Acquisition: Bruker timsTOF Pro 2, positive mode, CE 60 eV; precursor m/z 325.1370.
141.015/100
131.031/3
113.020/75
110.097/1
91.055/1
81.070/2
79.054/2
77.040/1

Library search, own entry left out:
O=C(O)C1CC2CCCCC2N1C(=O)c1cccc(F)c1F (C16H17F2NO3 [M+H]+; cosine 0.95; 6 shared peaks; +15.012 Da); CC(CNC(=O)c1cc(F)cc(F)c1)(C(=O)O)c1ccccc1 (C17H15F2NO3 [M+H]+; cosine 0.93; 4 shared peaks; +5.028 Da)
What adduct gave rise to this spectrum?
[M+H]+
Neutral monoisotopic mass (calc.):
324.1285
Formula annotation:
C16H18F2N2O3
Peak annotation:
141.015 C7H3F2O+; 113.020 C6H3F2+
Which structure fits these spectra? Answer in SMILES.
O=C(NCC(=O)N1CC2(CCOCC2)C1)c1cc(F)cc(F)c1
